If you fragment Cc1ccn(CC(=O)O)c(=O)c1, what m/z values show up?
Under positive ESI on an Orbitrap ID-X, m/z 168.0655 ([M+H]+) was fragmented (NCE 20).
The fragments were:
94.065:25 110.060:3 122.060:100 138.018:3 140.070:14 150.055:68 168.065:42
